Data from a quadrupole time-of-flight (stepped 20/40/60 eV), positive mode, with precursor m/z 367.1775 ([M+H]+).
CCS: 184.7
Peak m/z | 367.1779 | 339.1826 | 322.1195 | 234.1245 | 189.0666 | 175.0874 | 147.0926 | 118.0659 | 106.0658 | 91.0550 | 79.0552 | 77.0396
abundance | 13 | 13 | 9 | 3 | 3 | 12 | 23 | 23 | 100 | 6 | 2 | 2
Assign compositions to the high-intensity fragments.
339.1826 C19H23N4O2+; 175.0874 C10H11N2O+; 147.0926 C9H11N2+; 118.0659 C8H8N+; 106.0658 C7H8N+
Fragment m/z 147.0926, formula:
C9H11N2+
Which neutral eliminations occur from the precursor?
CO (carbon monoxide) to 339.1826
Empirical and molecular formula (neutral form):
C20H22N4O3
SMILES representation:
CN(C)C(=O)c1cccc(NC(=O)CN2CC(=O)Nc3ccccc3C2)c1
